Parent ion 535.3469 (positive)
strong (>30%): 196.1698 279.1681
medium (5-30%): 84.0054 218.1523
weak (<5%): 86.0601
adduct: [2M+Na]+
formula: C13H24N2O3
fragments: 279.1681 C13H24N2NaO3+; 218.1523 C12H21NNaO+; 196.1698 C12H22NO+; 84.0054 CH3NNaO2+
rdbe: 3
smiles: CC1(C)CCCCC1CC(=O)NCCOC(N)=O
instrument: Bruker timsTOF Pro 2
collision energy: 60 eV
ccs: 232.2
